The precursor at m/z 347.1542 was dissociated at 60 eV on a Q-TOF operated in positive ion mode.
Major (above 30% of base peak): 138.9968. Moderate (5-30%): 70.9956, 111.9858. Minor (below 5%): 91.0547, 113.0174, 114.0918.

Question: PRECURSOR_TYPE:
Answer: [M+H]+
Question: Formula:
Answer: C17H22N4O2S
Question: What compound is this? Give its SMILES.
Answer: CNC(=O)C(C)(C)CNC(=O)Nc1nc(Cc2ccccc2)cs1
